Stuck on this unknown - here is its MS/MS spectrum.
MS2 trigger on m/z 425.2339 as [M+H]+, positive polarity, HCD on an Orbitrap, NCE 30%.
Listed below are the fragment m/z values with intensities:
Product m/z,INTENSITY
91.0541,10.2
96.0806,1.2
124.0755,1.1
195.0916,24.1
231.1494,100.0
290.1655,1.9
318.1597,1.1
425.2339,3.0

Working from [M+H]+: M = 425.2339 - 1.0073 = 424.2266 Da.
Note: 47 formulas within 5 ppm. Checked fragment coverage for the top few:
C27H28N4O +0.7 ppm, 100%
C17H26F2N10O +1.7 ppm, 100%
C24H29FN4O2 -2.0 ppm, 100%
C25H33N2O2P -3.2 ppm, 99%
Coverage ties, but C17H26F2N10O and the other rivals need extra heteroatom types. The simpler C27H28N4O is right (+0.7 ppm; RDBE 16).
The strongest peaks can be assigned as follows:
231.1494 C14H19N2O+, loss of C13H10N2
195.0916 C13H11N2+, loss of C14H18N2O
91.0541 C7H7+, loss of C20H22N4O; benzyl/tropylium
Substructures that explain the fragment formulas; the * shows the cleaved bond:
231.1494 *C(C(=O)NCc1ccccc1)C1CCNCC1
195.0916 *n1c(-c2ccccc2)nc2ccccc21
91.0541 *Cc1ccccc1
ID: O=C(NCc1ccccc1)C(C1CCNCC1)n1c(-c2ccccc2)nc2ccccc21  FORMULA: C27H28N4O
